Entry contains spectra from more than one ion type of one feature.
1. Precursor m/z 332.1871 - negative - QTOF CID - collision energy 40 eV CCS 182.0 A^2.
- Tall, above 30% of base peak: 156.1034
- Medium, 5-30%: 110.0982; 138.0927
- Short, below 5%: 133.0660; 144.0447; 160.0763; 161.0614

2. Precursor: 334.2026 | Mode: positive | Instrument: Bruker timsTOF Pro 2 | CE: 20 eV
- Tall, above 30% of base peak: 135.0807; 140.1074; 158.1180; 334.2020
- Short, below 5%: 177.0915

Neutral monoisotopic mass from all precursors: 333.1944 from 332.1871 as [M-H]-, 333.1953 from 334.2026 as [M+H]+.
1. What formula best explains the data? C19H27NO4
2. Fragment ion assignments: from the [M-H]- precursor, 156.1034 C8H14NO2-; 138.0927 C8H12NO-; 110.0982 C7H12N-
3. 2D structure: COc1ccccc1C(C)CC(=O)N1CCCCC1CCC(=O)O
